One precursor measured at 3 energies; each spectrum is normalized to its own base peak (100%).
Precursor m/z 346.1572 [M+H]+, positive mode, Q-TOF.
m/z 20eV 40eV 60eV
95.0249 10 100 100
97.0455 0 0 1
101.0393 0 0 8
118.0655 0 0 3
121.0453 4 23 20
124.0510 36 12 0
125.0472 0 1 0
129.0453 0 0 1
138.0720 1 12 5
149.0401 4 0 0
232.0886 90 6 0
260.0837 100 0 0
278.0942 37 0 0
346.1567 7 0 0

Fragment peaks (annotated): 278.0942 C13H13FN3O3+; 260.0837 C13H11FN3O2+; 232.0886 C12H11FN3O+; 138.0720 C8H9FN+; 124.0510 C5H6N3O+; 121.0453 C8H6F+
Determine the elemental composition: C18H20FN3O3
SMILES: O=C(NCC(C(=O)O)c1ccc(F)cc1)c1ccnn1C1CCCC1
